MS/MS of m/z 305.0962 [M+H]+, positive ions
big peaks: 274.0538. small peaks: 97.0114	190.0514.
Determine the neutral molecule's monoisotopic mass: 304.0882
Formulas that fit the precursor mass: C10H19F2O6P (+0.6 ppm), C15H16N2O3S (+2.5 ppm), C10H17ClN6OS (+5.3 ppm); 59 CHNOPSFCl formulas within 10 ppm
Provide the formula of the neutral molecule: C15H16N2O3S
What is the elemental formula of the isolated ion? C15H17N2O3S+
Which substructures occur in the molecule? amide; methoxy; benzene ring; thiophene
Assigned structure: CNC(=O)c1cc(OC)ccc1NC(=O)Cc1cccs1
Instrument: Bruker timsTOF Pro 2
Which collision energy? 20 eV
CCS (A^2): 241.7
